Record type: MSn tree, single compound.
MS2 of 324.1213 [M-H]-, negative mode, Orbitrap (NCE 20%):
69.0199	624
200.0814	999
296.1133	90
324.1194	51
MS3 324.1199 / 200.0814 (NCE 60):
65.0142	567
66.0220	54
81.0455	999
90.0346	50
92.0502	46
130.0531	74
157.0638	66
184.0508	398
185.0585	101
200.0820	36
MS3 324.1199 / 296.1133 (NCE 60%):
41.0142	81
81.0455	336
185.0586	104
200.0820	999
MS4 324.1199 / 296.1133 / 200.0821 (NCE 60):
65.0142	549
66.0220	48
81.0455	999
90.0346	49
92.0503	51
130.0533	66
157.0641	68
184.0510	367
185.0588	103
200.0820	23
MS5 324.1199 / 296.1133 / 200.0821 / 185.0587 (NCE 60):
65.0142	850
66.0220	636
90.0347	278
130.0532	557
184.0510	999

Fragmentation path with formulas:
C15H14N7O2-, minus N2 gives C15H14N5O2-, minus C4H4N2O gives C11H10N3O-, minus CH3 gives C10H7N3O-
{"formula": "C15H15N7O2", "smiles": "c1(C(=O)c2ccc(NC(=O)CCn3cnnn3)cc2)nccn1C"}
